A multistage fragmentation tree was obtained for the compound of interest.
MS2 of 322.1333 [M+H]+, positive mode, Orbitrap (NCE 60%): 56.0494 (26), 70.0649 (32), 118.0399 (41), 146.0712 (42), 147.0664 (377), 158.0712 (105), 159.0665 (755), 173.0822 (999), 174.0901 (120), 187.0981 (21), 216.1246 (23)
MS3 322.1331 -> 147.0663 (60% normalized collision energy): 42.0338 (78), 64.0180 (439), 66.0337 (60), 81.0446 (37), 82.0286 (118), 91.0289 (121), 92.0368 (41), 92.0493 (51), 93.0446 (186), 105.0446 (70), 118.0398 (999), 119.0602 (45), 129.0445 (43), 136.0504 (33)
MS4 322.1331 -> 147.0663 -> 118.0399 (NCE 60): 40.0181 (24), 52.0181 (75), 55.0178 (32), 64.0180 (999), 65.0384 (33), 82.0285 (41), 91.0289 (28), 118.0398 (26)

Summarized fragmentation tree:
C14H20N5O2S+ -(C7H13NO2S)-> C7H7N4+ -(CH3N)-> C6H4N3+
Formula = C14H19N5O2S
Smiles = C1(CN(C)S(=O)(=O)C2CC2)CN(c2ncnc3[nH]ccc23)C1
